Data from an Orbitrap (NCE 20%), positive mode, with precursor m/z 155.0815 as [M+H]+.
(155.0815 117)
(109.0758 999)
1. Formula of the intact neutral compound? C7H10N2O2
2. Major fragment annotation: 109.0758 C6H9N2+
3. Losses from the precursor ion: CH2O2 (formic acid (or H2O + CO)) to 109.0758
4. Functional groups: carboxylic acid; imidazole
5. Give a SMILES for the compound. CC(C)(C(=O)O)c1cnc[nH]1
6. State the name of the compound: 2-(1H-imidazol-4-yl)-2-methylpropanoic acid
